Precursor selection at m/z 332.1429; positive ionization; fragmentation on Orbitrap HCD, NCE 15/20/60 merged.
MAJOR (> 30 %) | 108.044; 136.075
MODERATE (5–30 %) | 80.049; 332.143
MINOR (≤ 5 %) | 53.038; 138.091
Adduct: [M+H]+
Neutral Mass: 331.1354
Formula: C17H21N3O2S
Precursor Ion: C17H22N3O2S+
Rdbe: 9
Smiles: CCn1cc(CN2CCN(C(=O)c3cccs3)CC2)ccc1=O
Name: 1-ETHYL-5-{[4-(THIOPHENE-2-CARBONYL)PIPERAZIN-1-YL]METHYL}-1,2-DIHYDROPYRIDIN-2-ONE
